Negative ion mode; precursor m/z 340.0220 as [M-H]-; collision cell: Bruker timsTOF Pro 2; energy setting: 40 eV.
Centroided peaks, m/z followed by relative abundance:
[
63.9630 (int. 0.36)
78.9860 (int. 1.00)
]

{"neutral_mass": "341.0289", "formula": "C15H13ClFNO3S", "name": "2-chloro-N-[3-fluoro-4-(methanesulfonylmethyl)phenyl]benzamide", "smiles": "CS(=O)(=O)Cc1ccc(NC(=O)c2ccccc2Cl)cc1F"}
